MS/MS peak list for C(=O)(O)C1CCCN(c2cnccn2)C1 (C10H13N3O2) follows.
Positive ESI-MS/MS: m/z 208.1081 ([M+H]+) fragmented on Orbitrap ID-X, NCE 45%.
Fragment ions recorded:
- S, >30%: 81.045 [C4H5N2+]
- M, 5-30%: 54.034 [C3H4N+], 56.049 [C3H6N+], 82.052, 82.065 [C5H8N+], 108.056 [C5H6N3+], 108.081, 110.060 [C6H8NO+], 128.071 [C6H10NO2+], 134.071 [C7H8N3+], 162.103 [C9H12N3+], 164.118 [C9H14N3+], 208.108 [C10H14N3O2+]
- W, <5%: 84.081 [C5H10N+], 96.056 [C4H6N3+], 136.087 [C7H10N3+]
